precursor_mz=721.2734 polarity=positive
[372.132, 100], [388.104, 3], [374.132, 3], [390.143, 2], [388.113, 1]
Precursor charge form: [2M+Na]+
Deduce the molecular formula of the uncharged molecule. C20H19N3O3
Instrument: Bruker timsTOF Pro 2
Which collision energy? 20 eV
CCS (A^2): 268.9
